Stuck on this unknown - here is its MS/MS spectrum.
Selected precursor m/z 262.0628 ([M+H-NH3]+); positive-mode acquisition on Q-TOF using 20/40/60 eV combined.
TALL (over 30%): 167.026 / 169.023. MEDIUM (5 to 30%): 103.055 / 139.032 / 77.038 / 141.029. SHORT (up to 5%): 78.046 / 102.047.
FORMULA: C14H15ClN2O2
SMILES: C(C#C)C(NC(=O)c1cc(C)c(C)cc1Cl)C(N)=O
